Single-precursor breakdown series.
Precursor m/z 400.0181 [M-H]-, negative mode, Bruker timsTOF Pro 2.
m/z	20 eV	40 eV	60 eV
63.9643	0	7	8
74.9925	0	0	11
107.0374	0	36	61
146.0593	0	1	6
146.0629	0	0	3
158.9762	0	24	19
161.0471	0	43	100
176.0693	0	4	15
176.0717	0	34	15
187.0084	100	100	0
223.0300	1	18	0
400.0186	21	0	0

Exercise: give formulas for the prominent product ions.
176.0717 C10H10NO2-, 161.0471 C9H7NO2-, 107.0374 C6H5NO-, 74.9925 C2H3OS-
Elemental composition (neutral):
C17H17Cl2NO4S
Connectivity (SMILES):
COc1ccccc1NC(=O)C(C)S(=O)(=O)Cc1ccc(Cl)c(Cl)c1
